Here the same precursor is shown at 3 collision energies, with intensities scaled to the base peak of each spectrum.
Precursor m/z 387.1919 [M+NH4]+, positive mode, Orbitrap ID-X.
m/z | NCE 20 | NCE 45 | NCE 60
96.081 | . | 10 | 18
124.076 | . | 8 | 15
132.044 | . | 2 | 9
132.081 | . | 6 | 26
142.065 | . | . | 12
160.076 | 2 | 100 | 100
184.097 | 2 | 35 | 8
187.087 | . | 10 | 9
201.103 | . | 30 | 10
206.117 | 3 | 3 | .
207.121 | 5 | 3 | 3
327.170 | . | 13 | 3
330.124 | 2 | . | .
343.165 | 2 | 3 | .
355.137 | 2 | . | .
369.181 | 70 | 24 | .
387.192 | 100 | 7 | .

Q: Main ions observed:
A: 160.076 C10H10NO+; 142.065 C10H8N+; 132.081 C9H10N+; 124.076 C7H10NO+; 96.081 C6H10N+
Q: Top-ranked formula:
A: C21H23NO5
Q: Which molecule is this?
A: Fumaritridine
Q: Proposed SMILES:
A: COc1cc2c(cc1O)C1(OC)Cc3ccc4c(c3C1N(C)CC2)OCO4
Q: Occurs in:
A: Fumaria rostellata
